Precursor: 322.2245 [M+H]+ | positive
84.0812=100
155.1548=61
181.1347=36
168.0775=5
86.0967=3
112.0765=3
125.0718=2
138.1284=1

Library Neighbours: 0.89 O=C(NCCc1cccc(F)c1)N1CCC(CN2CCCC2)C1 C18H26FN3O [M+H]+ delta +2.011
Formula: C16H27N5O2
Fragments: 181.1347 C10H17N2O+; 168.0775 C7H10N3O2+; 155.1548 C9H19N2+; 86.0967 C5H12N+; 84.0812 C5H10N+
Smiles: Cc1noc(CCCNC(=O)N2CCC(CN3CCCC3)C2)n1
Instrument: Bruker timsTOF Pro 2
Collision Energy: 40 eV
Ccs: 170.9
